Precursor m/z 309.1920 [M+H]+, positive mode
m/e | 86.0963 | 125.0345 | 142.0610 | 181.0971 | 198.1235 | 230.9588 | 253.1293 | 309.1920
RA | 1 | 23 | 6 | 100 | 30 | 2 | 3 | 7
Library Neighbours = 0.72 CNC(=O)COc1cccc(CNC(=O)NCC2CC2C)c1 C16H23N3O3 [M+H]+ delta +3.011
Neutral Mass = 308.1848
Formula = C15H24N4O3
Fragments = 198.1235 C9H16N3O2+, 181.0971 C9H13N2O2+, 125.0345 C5H5N2O2+
Groups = urea, pyrimidine
Smiles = CC(C)(C)n1cc(CNC(=O)NCC2CCC2)c(=O)[nH]c1=O
Instrument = Orbitrap ID-X
Collision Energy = NCE 15
